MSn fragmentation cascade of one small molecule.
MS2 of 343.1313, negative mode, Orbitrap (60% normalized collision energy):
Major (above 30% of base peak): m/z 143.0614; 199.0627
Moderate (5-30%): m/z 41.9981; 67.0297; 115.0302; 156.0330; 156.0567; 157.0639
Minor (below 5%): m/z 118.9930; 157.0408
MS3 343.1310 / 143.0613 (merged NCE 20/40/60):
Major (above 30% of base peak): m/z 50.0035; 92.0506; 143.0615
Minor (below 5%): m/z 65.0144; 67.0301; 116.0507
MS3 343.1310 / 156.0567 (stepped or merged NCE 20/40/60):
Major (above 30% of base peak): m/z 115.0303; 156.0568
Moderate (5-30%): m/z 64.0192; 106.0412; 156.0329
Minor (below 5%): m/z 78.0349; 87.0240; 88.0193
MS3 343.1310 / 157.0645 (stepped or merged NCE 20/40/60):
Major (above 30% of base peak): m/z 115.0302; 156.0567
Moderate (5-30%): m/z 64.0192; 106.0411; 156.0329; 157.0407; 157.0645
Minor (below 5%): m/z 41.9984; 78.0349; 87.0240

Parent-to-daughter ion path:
C19H15N6O-, minus C10H8N4O gives C9H7N2-
C19H15N6O-, minus C10H9N3O gives C9H6N3-
C19H15N6O-, minus C10H8N3O gives C9H7N3-
Q: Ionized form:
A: [M-H]-
Q: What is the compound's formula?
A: C19H16N6O
Q: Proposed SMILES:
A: Cc1nc(-c2cccc(NC(=O)c3ccc(-n4ccnc4)cc3)c2)n[nH]1
